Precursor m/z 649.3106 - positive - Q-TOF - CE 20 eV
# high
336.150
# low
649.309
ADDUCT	[2M+Na]+
NEUTRAL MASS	313.1602
FORMULA	C15H21F2N3O2
RDBE	6
